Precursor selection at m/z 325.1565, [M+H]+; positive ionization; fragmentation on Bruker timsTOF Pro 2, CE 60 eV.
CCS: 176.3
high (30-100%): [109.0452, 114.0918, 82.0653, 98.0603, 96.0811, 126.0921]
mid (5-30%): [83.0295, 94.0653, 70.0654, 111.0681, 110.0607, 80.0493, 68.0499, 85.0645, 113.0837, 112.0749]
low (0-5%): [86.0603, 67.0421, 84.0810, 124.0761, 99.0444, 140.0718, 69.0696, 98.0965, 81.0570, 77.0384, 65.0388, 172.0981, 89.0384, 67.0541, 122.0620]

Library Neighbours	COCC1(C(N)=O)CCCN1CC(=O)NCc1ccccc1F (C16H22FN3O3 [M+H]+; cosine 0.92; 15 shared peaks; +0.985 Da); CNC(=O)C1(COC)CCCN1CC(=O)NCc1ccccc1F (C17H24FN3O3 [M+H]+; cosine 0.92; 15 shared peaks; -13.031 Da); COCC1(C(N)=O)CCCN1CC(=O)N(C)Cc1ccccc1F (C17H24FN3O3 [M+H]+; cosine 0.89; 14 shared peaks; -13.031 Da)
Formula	C16H21FN2O4
Precursor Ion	C16H22FN2O4+
Rdbe	7
Name	1-({[(4-fluorophenyl)methyl]carbamoyl}methyl)-2-(methoxymethyl)pyrrolidine-2-carboxylic acid
Smiles	COCC1(C(=O)O)CCCN1CC(=O)NCc1ccc(F)cc1
